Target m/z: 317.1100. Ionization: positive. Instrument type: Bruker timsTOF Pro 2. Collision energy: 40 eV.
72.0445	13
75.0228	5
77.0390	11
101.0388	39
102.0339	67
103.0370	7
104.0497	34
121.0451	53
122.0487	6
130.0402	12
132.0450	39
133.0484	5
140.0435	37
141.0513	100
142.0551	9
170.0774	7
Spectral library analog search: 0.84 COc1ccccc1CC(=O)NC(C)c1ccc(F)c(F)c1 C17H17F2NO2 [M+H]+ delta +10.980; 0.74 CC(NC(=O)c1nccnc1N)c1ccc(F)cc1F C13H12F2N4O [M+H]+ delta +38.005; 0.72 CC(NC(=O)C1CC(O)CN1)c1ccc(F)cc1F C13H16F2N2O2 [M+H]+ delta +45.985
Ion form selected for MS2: [M+H]+
Which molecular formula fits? C17H14F2N2O2
Assigned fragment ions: 141.0513 C8H7F2+, 140.0435 C8H6F2+, 121.0451 C8H6F+, 104.0497 C7H6N+, 102.0339 C7H4N+, 101.0388 C8H5+, 77.0390 C6H5+, 72.0445 C3H6NO+
List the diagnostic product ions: 77.0390 = phenyl
Proposed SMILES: N#Cc1ccc(OCC(=O)NCCc2cc(F)cc(F)c2)cc1
